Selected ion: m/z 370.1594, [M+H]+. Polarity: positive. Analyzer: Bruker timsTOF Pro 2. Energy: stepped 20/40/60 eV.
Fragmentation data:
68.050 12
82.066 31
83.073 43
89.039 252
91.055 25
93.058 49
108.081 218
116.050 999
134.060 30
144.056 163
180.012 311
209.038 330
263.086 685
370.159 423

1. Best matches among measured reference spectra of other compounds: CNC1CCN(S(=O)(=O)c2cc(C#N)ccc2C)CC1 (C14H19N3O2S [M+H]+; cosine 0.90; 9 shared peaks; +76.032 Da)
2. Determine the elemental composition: C20H23N3O2S
3. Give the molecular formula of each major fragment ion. 263.086 C13H15N2O2S+; 180.012 C8H6NO2S+; 116.050 C8H6N+; 108.081 C7H10N+; 93.058 C6H7N+; 89.039 C7H5+; 83.073 C5H9N+; 82.066 C5H8N+
4. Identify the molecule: 2-methyl-4-({4-[(3-methylphenyl)amino]piperidin-1-yl}sulfonyl)benzonitrile
5. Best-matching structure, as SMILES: N#Cc1ccc(S(=O)(=O)N2CCC(Nc3cccc(C)c3)CC2)cc1C
